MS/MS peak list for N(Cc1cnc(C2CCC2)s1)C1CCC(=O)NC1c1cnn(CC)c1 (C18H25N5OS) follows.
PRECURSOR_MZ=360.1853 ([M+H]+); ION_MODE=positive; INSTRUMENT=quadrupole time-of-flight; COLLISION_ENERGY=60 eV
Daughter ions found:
tall: m/z 91.0546 112.0220 118.0655 124.0220
medium: m/z 70.9953 80.0499 81.0451 97.0110 98.0064 109.0761 111.0137 134.0187 135.0268 148.0884 152.0535 162.1025 164.1179 220.0908
short: m/z 134.0715
